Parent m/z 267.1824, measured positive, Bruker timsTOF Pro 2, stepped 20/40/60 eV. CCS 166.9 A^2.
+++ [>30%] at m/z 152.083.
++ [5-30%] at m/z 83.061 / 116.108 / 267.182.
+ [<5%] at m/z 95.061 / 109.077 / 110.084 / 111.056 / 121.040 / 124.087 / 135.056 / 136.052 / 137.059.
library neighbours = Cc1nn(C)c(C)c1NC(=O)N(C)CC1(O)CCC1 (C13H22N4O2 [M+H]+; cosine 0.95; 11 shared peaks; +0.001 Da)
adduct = [M+H]+
neutral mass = 266.1743
formula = C13H22N4O2
precursor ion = C13H23N4O2+
fragments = 152.083 C7H10N3O+; 116.108 C6H14NO+; 109.077 C6H9N2+; 83.061 C4H7N2+
smiles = c1(C)nn(C)c(C)c1NC(=O)N1CCCOC(C)C1
